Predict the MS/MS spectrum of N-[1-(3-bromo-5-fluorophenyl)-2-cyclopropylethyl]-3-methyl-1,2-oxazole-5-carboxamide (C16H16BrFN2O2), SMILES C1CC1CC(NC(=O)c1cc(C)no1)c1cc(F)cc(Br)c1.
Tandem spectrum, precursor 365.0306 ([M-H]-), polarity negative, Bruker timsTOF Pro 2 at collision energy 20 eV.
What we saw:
78.9189 [65] Br- / 80.0502 [50] C5H6N- / 172.9411 [79] C6H3BrF- / 200.0888 [48] / 280.0146 [518] /
281.9933 [999] C12H10BrFNO- / 365.0306 [876] C16H15BrFN2O2-
CCS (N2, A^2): 182.1
